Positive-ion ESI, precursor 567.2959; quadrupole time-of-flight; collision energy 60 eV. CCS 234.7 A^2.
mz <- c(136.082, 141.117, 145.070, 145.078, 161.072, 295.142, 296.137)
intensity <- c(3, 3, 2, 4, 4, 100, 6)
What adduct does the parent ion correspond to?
[2M+Na]+
exact_mass_neutral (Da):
272.1525
Give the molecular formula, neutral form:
C16H20N2O2
Equivalents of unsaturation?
8
What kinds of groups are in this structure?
amide, methoxy, benzene ring, indole, piperidine
Identify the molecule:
5-methoxy-2-methyl-3-(piperidine-1-carbonyl)-1H-indole
Translate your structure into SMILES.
COc1ccc2[nH]c(C)c(C(=O)N3CCCCC3)c2c1
